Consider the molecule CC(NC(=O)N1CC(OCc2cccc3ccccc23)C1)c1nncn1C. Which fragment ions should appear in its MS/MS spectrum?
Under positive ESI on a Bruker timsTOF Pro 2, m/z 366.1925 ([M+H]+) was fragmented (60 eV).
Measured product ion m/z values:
strong (>30%): 110.0716 141.0702
medium (5-30%): 115.0541 152.0614 153.0742 155.0855 167.0857
weak (<5%): 69.0451 82.0402 84.0558 165.0699 178.0789
